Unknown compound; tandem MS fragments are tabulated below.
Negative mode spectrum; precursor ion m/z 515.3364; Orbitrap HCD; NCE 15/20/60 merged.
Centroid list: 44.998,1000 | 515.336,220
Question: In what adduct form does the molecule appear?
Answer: [M+HCOO]-
Question: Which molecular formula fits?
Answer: C30H46O4
Question: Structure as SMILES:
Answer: CC(=CC(=O)C(C)C1CCC2C3=C(CCC21C)C1(C)CCC(=O)C(C)(C)C1(O)CC3)C(C)(C)O
